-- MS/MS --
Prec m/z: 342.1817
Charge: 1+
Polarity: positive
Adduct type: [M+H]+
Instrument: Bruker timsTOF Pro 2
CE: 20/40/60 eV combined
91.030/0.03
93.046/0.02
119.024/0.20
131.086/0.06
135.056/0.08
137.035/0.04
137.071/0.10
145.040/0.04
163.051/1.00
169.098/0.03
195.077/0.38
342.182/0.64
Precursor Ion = C19H24N3O3+
Formula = C19H23N3O3
Rdbe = 10
Groups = methoxy, urea, benzene ring, pyridine
Smiles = COCCn1cc(NC(=O)NC2(C)Cc3ccccc3C2)ccc1=O
